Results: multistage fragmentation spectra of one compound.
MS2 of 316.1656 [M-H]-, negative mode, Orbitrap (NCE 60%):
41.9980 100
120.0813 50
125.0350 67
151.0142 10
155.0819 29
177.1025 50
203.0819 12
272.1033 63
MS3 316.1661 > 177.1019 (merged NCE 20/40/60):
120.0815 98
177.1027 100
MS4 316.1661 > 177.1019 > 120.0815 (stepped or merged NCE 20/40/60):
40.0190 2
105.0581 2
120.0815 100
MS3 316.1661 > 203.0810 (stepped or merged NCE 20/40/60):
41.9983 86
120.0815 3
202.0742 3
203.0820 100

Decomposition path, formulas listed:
C17H22N3O3- -(C6H11NO)-> C11H11N2O2-
Chemical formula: C17H23N3O3
Assigned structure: CCC1(CC)NC(=O)N(CC(=O)Nc2cc(C)cc(C)c2)C1=O
